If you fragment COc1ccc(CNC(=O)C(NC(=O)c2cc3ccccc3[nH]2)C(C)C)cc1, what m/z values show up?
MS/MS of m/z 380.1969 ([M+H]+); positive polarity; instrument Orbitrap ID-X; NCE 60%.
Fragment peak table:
strong (>30%): 121.064 [C8H9O+] 144.044 [C9H6NO+]
weak (<5%): 91.054 [C7H7+] 95.049 [C6H7O+]
